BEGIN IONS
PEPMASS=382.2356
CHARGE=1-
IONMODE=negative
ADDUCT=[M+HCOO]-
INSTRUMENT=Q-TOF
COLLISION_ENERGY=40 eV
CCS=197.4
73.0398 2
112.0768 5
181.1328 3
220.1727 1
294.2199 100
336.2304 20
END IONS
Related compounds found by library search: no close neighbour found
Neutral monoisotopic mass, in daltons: 337.2365
Give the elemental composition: C18H31N3O3
Parent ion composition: C19H32N3O5-
Which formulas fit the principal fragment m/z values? 336.2304 C18H30N3O3-, 294.2199 C16H28N3O2-, 112.0768 C6H10NO-
Degree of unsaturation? 5
Structure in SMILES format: CC(=O)NCC(=O)NCC1CCC(CNC(=O)C2(C)CCC2)CC1
